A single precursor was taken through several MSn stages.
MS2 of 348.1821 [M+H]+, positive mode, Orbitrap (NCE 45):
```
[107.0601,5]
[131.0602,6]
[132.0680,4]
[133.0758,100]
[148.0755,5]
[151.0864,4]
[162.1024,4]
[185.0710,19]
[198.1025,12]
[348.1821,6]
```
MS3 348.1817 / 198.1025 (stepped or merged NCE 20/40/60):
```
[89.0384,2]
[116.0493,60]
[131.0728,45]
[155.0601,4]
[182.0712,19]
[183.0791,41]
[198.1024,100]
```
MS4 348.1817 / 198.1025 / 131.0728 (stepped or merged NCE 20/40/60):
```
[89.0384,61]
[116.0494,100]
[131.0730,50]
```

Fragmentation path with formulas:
C20H22N5O+, minus C8H10N2O gives C12H12N3+, minus C3H3N2 gives C9H9N+
Formula	C20H21N5O
Smiles	CN(C(=O)c1ccc(Cn2ccnc2)cc1)C1CN(c2ccccn2)C1
